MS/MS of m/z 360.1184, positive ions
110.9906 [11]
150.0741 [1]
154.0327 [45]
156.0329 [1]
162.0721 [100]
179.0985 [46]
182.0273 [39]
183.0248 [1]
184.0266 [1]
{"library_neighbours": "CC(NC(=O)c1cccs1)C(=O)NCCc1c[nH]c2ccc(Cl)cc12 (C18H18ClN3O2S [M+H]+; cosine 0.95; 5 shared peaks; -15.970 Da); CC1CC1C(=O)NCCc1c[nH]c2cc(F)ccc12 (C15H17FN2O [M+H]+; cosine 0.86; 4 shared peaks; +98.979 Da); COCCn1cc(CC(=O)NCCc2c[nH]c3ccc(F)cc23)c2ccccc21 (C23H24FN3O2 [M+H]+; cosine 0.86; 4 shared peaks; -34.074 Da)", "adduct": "[M+H]+", "formula": "C18H18FN3O2S", "precursor_ion": "C18H19FN3O2S+", "fragments": "182.0273 C8H8NO2S+; 179.0985 C10H12FN2+; 162.0721 C10H9FN+", "smiles": "c1[nH]c2cc(F)ccc2c1CCNC(=O)C(C)NC(=O)c1cccs1", "instrument": "Bruker timsTOF Pro 2", "collision_energy": "20 eV", "ccs": "174.1"}
